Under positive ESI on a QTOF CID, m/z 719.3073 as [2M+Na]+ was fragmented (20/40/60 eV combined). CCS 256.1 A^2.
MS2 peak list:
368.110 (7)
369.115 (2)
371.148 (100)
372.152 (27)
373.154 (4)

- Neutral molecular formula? C20H20N4O2
